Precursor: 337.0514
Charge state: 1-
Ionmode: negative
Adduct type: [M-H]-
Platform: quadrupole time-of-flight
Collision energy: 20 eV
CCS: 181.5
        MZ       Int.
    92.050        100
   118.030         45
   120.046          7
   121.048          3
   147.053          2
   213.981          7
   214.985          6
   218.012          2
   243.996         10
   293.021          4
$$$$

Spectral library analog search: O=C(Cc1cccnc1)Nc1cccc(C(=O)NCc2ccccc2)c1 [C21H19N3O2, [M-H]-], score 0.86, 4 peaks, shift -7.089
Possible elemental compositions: C16H16Cl2N2O2 (-0.6 ppm), C10H13F3N6S2 (-2.5 ppm), C14H14N2O6S (+4.2 ppm); 121 CHNOPSFCl formulas within 10 ppm
Chemical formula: C16H16Cl2N2O2
Exercise: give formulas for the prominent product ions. 213.981 C9H6Cl2NO-, 120.046 C7H6NO-, 118.030 C7H4NO-, 92.050 C6H6N-
Present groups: amide, alcohol, benzene ring, pyridine, aryl chloride
Structural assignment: O=C(Cc1cccnc1)N(CCO)Cc1ccc(Cl)c(Cl)c1
